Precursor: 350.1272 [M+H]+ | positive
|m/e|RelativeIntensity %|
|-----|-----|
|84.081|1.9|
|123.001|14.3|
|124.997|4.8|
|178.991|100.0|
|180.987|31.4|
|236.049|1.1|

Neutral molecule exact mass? 349.1193
Determine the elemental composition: C17H20ClN3O3
Substructure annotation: amide, tertiary amine, benzene ring, pyrrolidine, furan, aryl chloride
SMILES: NC(=O)C1CCCN1CCCNC(=O)c1cc2cc(Cl)ccc2o1
MS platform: Bruker timsTOF Pro 2
Collision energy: 60 eV
Collision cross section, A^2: 186.5
